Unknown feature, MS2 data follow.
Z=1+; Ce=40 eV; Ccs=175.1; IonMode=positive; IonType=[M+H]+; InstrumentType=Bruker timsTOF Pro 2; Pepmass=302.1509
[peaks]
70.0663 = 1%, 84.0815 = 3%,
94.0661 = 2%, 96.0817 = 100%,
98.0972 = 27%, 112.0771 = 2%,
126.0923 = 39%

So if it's [M+H]+, the molecule itself is 302.1509 - 1.0073 = 301.1436 Da.
At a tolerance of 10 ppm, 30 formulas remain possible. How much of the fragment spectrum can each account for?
C13H20FN3O4 -0.5 ppm, 100%
C9H19N9OS +1.0 ppm, 100%
C14H24NO4P -2.2 ppm, 100%
C15H24ClNO3 -2.8 ppm, 100%
C16H19N3O3 +3.3 ppm, 100%
Tie-break: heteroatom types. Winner C16H19N3O3 (+3.3 ppm, RDBE 9); runner-up C13H20FN3O4 needs more element kinds.
MS2 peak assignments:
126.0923 C7H12NO+, loss of C9H8N2O2
98.0972 C6H12N+, loss of C10H8N2O3
96.0817 C6H10N+, loss of C10H10N2O3
84.0815 C5H10N+, loss of C11H10N2O3
Identified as COc1ccccc1-c1noc(C2CN3CCCC3CO2)n1 (molecular formula C16H19N3O3).
